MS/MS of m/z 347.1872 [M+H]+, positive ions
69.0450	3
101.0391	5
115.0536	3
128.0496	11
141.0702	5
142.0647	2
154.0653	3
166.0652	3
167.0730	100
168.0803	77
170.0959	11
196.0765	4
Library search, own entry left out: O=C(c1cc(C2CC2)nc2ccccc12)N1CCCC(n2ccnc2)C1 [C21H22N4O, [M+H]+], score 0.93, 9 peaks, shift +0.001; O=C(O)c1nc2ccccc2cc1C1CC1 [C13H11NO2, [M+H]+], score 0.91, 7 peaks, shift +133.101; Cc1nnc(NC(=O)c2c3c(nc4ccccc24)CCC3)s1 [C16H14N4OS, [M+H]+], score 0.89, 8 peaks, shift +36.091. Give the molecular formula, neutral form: C21H22N4O. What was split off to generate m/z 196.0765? C8H13N3. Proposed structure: O=C(c1cc(C2CC2)nc2ccccc12)N1CCC(n2ccnc2)CC1. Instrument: Bruker timsTOF Pro 2. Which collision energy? 60 eV. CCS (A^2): 195.7.
